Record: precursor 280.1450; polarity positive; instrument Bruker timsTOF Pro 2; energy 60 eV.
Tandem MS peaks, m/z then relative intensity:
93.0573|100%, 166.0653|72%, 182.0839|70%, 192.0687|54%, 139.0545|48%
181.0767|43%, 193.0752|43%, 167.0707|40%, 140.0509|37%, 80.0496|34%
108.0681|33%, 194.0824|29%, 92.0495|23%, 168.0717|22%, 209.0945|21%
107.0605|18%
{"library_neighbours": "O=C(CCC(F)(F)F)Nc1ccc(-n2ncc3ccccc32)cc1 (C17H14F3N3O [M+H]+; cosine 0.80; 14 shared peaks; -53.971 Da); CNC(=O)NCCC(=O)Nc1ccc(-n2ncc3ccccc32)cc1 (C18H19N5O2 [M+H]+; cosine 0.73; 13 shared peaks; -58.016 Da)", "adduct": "[M+H]+", "formula": "C17H17N3O", "fragments": "194.0824 C13H10N2+, 193.0752 C13H9N2+, 192.0687 C13H8N2+, 93.0573 C6H7N+, 92.0495 C6H6N+", "smiles": "C(=O)(CCC)Nc1ccc(-n2ncc3ccccc32)cc1"}
